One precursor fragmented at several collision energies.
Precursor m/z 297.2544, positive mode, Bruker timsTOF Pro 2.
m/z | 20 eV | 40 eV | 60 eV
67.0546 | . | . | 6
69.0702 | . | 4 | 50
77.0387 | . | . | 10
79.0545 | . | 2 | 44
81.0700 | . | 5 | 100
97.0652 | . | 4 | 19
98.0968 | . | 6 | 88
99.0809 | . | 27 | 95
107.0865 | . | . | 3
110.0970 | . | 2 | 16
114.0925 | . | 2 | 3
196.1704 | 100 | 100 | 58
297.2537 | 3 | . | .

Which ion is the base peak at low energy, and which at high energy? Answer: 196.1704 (C12H22NO+) and 81.0700 (C6H9+), respectively.
adduct	[M+H]+
fragments	196.1704 C12H22NO+; 110.0970 C7H12N+; 99.0809 C6H11O+; 98.0968 C6H12N+; 97.0652 C6H9O+; 81.0700 C6H9+; 79.0545 C6H7+; 77.0387 C6H5+
formula	C17H32N2O2
smiles	CCN(CC)C(=O)C1(NCC2CCOCC2)CCCCC1
